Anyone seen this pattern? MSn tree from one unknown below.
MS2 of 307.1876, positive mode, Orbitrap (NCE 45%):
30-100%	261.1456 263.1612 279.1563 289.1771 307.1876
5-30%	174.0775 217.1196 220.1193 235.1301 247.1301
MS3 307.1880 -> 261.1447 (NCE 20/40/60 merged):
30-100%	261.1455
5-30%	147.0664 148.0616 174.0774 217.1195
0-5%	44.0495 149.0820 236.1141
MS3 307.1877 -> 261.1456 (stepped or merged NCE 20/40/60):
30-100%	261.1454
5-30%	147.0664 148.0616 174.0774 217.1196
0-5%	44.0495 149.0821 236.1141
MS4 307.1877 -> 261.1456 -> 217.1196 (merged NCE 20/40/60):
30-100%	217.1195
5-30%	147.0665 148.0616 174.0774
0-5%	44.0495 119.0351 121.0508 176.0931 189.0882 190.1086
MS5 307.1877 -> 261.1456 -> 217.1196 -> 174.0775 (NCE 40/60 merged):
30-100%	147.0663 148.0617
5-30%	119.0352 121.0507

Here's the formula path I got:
C14H23N6O2+ -(C2H6O)-> C12H17N6O+ -(C2H4O)-> C10H13N6+ -(C2H5N)-> C8H8N5+
Adduct: [M+H]+
Formula: C14H22N6O2
Smiles: N1(c2nc(N(CC)CCO)nc3c2cnn3C)CCOCC1
